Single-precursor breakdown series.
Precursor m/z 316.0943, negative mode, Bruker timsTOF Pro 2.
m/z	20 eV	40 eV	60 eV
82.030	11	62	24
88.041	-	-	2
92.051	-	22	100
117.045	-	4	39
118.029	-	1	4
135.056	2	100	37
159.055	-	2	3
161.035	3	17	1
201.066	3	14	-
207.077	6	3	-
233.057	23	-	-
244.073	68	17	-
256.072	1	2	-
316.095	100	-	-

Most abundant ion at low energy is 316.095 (C15H14N3O5-); at high energy it is 92.051 (C6H6N-).
ADDUCT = [M-H]-
FORMULA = C15H15N3O5
SMILES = Cc1ocnc1C(=O)Nc1ccc(C(=O)NCCC(=O)O)cc1
